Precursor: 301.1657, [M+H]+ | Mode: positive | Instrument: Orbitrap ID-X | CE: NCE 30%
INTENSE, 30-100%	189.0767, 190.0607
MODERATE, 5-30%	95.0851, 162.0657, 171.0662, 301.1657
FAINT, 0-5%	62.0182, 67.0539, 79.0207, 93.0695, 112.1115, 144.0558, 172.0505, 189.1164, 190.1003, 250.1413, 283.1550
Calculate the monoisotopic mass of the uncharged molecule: 300.1586. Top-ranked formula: C16H20N4O2. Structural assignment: O=C(NC1CCC(CO)CC1)c1ccc(-c2cn[nH]c2)cn1.
